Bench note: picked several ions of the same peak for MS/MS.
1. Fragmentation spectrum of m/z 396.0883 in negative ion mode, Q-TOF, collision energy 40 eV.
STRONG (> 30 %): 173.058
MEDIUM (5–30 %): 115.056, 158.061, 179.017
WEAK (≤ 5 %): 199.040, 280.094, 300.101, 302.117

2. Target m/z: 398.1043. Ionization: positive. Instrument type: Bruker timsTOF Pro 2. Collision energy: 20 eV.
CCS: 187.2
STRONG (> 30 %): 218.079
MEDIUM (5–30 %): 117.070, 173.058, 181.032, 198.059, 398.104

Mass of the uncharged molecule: 397.0956 from 396.0883 as [M-H]-, 397.0970 from 398.1043 as [M+H]+.
Question: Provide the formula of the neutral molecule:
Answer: C19H18F3NO3S
Question: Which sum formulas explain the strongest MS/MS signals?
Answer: from the [M+H]+ precursor, 218.079 C10H11F3NO+, 198.059 C9H12NO2S+, 173.058 C9H8F3+, 117.070 C9H9+
Question: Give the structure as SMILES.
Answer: O=C(Cc1cccc(CC(F)(F)F)c1)NC1CS(=O)(=O)Cc2ccccc21
